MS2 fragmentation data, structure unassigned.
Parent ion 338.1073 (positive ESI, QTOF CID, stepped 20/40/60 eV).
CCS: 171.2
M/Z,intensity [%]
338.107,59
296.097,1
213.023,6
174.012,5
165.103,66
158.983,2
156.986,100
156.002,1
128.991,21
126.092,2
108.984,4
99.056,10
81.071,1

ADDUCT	[M+H]+
FORMULA	C16H17ClFN3O2
SMILES	Cc1nnc(CC2CCC(NC(=O)c3c(F)cccc3Cl)C2)o1
NAME	2-chloro-6-fluoro-N-[(1S,3R)-3-[(5-methyl-1,3,4-oxadiazol-2-yl)methyl]cyclopentyl]benzamide
